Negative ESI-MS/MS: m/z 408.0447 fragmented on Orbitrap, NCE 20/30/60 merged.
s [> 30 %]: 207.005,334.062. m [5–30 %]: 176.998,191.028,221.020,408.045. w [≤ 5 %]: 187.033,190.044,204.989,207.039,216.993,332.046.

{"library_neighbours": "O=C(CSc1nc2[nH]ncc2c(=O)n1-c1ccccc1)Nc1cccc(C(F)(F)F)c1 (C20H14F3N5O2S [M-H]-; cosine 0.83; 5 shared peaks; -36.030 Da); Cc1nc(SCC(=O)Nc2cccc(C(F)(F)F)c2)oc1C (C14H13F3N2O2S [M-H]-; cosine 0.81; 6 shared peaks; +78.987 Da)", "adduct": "[M-H]-", "candidate_formulas": "C18H14F2NO6P (-1.7 ppm), C18H14F3N3OS2 (-2.6 ppm), C14H11N5O10 (+3.4 ppm), C16H8FN9O2S (+3.4 ppm), C14H17ClF5NO3S (-4.4 ppm); 114 CHNOPSFCl formulas within 5 ppm", "formula": "C18H14F3N3OS2", "smiles": "O=C(CSc1ncnc2sc3c(c12)CCC3)Nc1cccc(C(F)(F)F)c1", "name": "2-(6,7-dihydro-5H-cyclopenta[4,5]thieno[2,3-d]pyrimidin-4-ylsulfanyl)-N-[3-(trifluoromethyl)phenyl]acetamide"}
